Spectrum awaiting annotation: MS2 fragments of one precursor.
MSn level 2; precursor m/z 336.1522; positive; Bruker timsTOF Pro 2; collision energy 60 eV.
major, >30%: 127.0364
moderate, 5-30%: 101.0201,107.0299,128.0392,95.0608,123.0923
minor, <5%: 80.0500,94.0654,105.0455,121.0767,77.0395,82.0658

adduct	[M+H]+
formula	C17H19F2N3O2
smiles	CC1Cc2c(nn(C)c2C(=O)NCc2cc(F)ccc2F)C(C)O1
